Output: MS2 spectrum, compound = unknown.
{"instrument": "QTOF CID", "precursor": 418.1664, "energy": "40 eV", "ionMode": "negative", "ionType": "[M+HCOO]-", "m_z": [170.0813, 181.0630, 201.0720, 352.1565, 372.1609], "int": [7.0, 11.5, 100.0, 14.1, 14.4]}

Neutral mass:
373.1689
PRECURSOR_FORMULA:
C22H25FNO6-
Identify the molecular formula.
C21H24FNO4
What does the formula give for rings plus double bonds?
10
Substructures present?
amide; alcohol; methoxy; benzene ring; aryl fluoride
What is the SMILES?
C1CC(C(O)CNC(=O)c2ccc(-c3ccc(OC)cc3)cc2F)CCO1
